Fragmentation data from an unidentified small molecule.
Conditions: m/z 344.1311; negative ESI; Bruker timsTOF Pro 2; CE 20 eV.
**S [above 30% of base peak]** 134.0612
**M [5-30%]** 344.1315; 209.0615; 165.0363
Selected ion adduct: [M-H]-
Molecular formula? C19H20FNO4
Give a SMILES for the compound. COC(=O)C(CNC(=O)c1ccccc1C)Cc1ccc(O)c(F)c1
